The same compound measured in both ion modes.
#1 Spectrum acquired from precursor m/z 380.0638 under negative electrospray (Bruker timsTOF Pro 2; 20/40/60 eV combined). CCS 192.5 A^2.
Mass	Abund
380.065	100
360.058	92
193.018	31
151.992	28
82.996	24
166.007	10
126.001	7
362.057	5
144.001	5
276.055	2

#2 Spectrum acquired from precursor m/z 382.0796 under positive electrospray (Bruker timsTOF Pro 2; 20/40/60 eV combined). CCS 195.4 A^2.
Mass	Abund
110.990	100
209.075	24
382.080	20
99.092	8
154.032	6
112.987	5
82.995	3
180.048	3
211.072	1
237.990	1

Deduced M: 381.0711 from 380.0638 as [M-H]-, 381.0723 from 382.0796 as [M+H]+.
Formula	C17H17ClFN3O2S
Fragments	from the [M-H]- precursor, 360.058 C17H15ClN3O2S-, 193.018 C9H6ClN2O-, 166.007 C8H5ClNO-, 82.996 C4H3S-
Smiles	O=C(CN1CCN(C(=O)c2cccs2)CC1)Nc1cc(Cl)ccc1F
